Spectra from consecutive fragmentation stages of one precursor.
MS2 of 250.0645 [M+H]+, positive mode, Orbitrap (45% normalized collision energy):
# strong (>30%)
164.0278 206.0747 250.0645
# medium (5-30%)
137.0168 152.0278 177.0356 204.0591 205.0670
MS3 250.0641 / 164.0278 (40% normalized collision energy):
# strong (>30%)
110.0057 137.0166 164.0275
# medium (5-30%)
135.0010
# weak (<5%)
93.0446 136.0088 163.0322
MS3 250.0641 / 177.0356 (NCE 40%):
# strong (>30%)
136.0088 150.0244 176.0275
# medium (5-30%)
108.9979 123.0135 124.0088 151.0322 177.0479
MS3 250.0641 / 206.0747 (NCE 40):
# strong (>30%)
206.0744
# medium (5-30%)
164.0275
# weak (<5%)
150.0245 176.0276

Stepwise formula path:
C11H12N3O2S+, minus C4H6O2 gives C7H6N3S+
C11H12N3O2S+, minus C3H5O2 gives C8H7N3S+
C11H12N3O2S+, minus CO2 gives C10H12N3S+
1. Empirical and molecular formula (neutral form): C11H11N3O2S
2. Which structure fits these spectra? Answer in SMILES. O=C(O)C1CCCN1c1ncnc2sccc12
